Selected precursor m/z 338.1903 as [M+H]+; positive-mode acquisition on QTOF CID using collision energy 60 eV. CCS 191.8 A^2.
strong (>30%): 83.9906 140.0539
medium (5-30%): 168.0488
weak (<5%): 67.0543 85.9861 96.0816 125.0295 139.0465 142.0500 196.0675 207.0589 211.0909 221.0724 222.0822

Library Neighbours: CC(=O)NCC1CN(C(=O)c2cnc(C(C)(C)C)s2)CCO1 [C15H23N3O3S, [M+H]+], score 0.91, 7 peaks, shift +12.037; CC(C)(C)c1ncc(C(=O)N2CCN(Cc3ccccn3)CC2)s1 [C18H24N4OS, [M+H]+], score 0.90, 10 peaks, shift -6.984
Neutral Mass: 337.1824
Formula: C17H27N3O2S
Precursor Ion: C17H28N3O2S+
Fragments: 168.0488 C8H10NOS+; 140.0539 C7H10NS+; 83.9906 C3H2NS+
Smiles: CC(C)(C)c1ncc(C(=O)N2CCN(C3CCCC3O)CC2)s1
